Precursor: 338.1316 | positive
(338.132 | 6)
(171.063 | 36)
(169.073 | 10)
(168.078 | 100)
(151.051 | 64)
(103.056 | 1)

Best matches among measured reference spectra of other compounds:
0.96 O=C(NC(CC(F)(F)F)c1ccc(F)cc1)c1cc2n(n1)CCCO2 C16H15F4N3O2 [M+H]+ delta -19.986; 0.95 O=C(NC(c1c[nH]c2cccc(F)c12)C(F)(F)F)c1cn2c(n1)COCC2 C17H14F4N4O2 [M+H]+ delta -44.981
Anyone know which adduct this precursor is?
[M+H]+
Formula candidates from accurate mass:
C11H23N5O3S2 (+0.3 ppm), C16H17F2N3O3 (+1.6 ppm), C10H20ClN7O4 (-6.5 ppm); 60 CHNOPSFCl formulas within 10 ppm
What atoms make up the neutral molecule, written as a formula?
C16H17F2N3O3
Peak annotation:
171.063 C9H9F2O+
What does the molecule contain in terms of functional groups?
amide, benzene ring, imidazole
Proposed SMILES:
CC(NC(=O)c1cn2c(n1)COCC2)c1cccc(OC(F)F)c1
Instrument:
Bruker timsTOF Pro 2
Which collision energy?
20 eV
Collision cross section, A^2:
180.6
